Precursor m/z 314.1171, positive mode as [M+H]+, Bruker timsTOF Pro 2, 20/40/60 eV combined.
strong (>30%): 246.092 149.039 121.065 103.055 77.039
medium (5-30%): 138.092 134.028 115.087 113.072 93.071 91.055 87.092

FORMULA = C13H19N3O4S
SMILES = CC1C(=O)NCCN1S(=O)(=O)N1CCCC1c1ccco1
NAME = 4-{[2-(furan-2-yl)pyrrolidin-1-yl]sulfonyl}-3-methylpiperazin-2-one
